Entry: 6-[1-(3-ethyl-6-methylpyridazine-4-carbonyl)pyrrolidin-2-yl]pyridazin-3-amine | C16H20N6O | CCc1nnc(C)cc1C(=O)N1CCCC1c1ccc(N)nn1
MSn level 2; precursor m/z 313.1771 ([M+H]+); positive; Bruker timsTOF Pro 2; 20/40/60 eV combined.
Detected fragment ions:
77.0388:5
121.0766:6 C7H9N2+
123.0924:4 C7H11N2+
131.0607:3 C8H7N2+
133.0645:12
146.0721:4 C8H8N3+
148.0878:32 C8H10N3+
149.0718:10 C8H9N2O+
151.0874:7 C8H11N2O+
163.0985:9 C8H11N4+
166.0984:9 C8H12N3O+
178.0982:3 C9H12N3O+
191.0937:5 C9H11N4O+
203.0938:7
209.1296:5
313.1781:100 C16H21N6O+
CCS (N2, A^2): 171.2
